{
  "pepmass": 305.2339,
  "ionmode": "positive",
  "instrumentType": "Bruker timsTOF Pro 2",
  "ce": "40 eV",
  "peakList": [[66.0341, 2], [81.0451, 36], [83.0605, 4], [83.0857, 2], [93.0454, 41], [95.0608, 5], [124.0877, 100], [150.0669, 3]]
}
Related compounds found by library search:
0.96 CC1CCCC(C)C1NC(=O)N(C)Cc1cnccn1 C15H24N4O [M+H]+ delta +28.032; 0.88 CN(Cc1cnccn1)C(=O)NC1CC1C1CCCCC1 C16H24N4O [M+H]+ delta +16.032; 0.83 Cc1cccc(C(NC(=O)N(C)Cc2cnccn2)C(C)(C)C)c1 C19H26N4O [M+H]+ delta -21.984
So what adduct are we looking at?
[M+H]+
Candidate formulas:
C17H28N4O (+1.0 ppm), C15H33N2O2P (-4.4 ppm), C10H25FN10 (+6.1 ppm), C17H33FOS (+9.9 ppm); 8 CHNOPSFCl formulas within 10 ppm
Neutral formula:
C17H28N4O
Report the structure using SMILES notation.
CC(C)CC1(CNC(=O)N(C)Cc2cnccn2)CCCC1
